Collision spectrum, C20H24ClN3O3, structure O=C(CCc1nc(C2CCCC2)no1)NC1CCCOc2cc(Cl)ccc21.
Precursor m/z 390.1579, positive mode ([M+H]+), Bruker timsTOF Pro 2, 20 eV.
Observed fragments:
>30%: 181.043 [C10H10ClO+]
5-30%: 210.125 [C10H16N3O2+], 390.160 [C20H25ClN3O3+]
Ion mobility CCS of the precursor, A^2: 200.9
